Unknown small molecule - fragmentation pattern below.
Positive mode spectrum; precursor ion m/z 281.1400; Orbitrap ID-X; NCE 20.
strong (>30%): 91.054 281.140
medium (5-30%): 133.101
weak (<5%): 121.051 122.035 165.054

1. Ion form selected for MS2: [M+H]+
2. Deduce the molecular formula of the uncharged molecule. C16H16N4O
3. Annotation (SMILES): CCC(Cc1ccccc1)c1nc(-c2ncccn2)no1
